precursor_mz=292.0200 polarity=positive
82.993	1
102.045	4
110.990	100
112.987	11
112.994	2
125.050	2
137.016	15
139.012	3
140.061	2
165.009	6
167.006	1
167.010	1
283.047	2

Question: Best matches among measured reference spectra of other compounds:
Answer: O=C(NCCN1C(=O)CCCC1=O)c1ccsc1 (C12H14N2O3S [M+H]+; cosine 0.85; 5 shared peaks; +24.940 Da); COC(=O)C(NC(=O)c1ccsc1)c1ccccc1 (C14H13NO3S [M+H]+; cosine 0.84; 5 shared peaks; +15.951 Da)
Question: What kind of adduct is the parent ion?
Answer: [M+H-CH3OH]+
Question: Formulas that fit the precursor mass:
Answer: C8H20Cl2N3O2PS (-0.5 ppm), C15H14ClNO3S (+2.0 ppm), C11H12F3N3OS2 (+4.8 ppm), C11H16Cl2N3O2P (+10.0 ppm); 90 CHNOPSFCl formulas within 10 ppm
Question: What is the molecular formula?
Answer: C15H14ClNO3S
Question: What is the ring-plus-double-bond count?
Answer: 9
Question: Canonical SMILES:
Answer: COC(=O)CC(NC(=O)c1cccs1)c1ccccc1Cl
Question: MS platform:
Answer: Bruker timsTOF Pro 2
Question: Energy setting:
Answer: 40 eV
Question: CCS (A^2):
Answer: 158.5
